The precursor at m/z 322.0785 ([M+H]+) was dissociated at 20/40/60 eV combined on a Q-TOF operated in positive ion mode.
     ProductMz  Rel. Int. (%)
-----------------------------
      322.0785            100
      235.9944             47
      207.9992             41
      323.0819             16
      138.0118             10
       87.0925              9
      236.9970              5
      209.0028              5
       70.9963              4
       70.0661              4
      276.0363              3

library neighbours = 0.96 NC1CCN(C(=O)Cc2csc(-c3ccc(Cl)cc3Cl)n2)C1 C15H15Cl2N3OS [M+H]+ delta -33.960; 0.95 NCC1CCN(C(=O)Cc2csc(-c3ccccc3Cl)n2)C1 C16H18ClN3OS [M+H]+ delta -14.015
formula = C15H16ClN3OS
precursor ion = C15H17ClN3OS+
fragments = 235.9944 C11H7ClNOS+; 207.9992 C10H7ClNS+; 87.0925 C4H11N2+; 70.0661 C4H8N+
name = 1-[(3S)-3-aminopyrrolidin-1-yl]-2-[2-(2-chlorophenyl)-1,3-thiazol-4-yl]ethan-1-one
smiles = NC1CCN(C(=O)Cc2csc(-c3ccccc3Cl)n2)C1
